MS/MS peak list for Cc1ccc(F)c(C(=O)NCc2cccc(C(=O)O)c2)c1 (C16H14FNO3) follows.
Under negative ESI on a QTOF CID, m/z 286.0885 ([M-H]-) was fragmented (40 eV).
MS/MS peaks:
>30%: 89.0399 [C7H5-]; 131.0375 [C8H5NO-] | 5-30%: 77.0415; 109.0459 [C7H6F-]; 116.0493 [C8H6N-]; 137.0396; 207.0654; 221.0802
Ion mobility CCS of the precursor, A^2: 175.1
